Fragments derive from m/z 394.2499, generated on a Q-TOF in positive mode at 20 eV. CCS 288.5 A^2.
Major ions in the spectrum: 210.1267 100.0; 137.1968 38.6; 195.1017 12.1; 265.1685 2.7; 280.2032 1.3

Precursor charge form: [M+H]+
Deduce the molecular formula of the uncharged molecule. C24H31N3O2
Connectivity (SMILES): C1CC(O)(C2CC2)CCN1C(=O)NCc1ccc(N(CC)c2ccccc2)cc1
